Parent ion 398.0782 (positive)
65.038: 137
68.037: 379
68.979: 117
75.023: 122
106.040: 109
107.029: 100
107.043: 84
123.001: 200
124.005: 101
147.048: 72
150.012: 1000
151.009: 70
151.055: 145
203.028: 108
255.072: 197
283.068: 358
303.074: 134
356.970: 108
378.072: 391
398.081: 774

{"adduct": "[M+H]+", "candidate_formulas": "C11H22ClF2N3O4S2 (+0.2 ppm), C17H14F3N3O3S (+0.3 ppm), C12H9F2N9O5 (+3.7 ppm), C14H22Cl2N3O4P (-4.0 ppm); 102 CHNOPSFCl formulas within 5 ppm", "formula": "C17H14F3N3O3S", "class": "Organoheterocyclic compounds > Azoles > Pyrazoles", "smiles": "COc1ccc(-c2cc(C(F)F)nn2-c2ccc(S(N)(=O)=O)cc2)cc1F", "name": "Deracoxib", "instrument": "Orbitrap ID-X, MSn scans merged into one pseudo-MS2", "collision_energy": "merged NCE 20/40/45/60"}
